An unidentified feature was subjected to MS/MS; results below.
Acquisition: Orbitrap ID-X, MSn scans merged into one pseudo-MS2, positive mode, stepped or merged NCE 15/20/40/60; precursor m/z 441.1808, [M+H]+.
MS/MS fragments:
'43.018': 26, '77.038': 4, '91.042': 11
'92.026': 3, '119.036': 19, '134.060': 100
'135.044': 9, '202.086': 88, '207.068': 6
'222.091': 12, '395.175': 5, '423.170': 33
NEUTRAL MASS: 440.1736
PRECURSOR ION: C27H25N2O4+
FRAGMENTS: 423.170 C27H23N2O3+; 222.091 C15H12NO+; 207.068 C14H9NO+; 202.086 C12H12NO2+; 135.044 C8H7O2+; 134.060 C8H8NO+; 119.036 C7H5NO+; 91.042 C6H5N+
NEUTRAL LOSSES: H2O (water) to 423.170
DIAGNOSTIC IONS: 77.038 = phenyl
FORMULA: C27H24N2O4
RDBE: 17
GROUPS: lactam, alcohol, methoxy, benzene ring
SMILES: c1(CN2C(=O)C(O)(c3ccc(C)cc3)c3ccccc32)nc(-c2ccc(OC)cc2)oc1C
